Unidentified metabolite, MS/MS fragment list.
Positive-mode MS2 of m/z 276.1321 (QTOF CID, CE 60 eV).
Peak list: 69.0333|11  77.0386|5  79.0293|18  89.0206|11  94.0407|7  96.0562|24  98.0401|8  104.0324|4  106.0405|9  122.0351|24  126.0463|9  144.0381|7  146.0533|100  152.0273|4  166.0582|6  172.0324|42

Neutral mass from [M+H]+: 276.1321 - 1.0073 = 275.1248 Da.
16 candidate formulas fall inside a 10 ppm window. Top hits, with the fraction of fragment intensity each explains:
C12H16F3N3O +1.0 ppm, 98%
C10H13N9O +1.9 ppm, 76%
C8H18N7O2P -4.1 ppm, 83%
C15H15F2N3 +5.2 ppm, 90%
C12H19F2N3S -7.1 ppm, 92%
Annotation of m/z 122.0351 as C5H4N3O+ requires C12H16F3N3O; C12H19F2N3S cannot supply it.
Preferred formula C12H16F3N3O -- +1.0 ppm, RDBE 5, strongest fragment support.
Observed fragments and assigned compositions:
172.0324 C6H4F2N3O+, loss of C6H13F
166.0582 C5H7F3N3+, loss of C7H10O
126.0463 C5H5FN3+, loss of C7H12F2O
122.0351 C5H4N3O+, loss of C7H13F3
106.0405 C5H4N3+, loss of C7H13F3O
79.0293 C4H3N2+, loss of C8H14F3NO
69.0333 C4H5O+, loss of C8H12F3N3
Solution: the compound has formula C12H16F3N3O and SMILES Cc1c(C(F)(F)F)n[nH]c1NC(=O)CC(C)C1CC1.
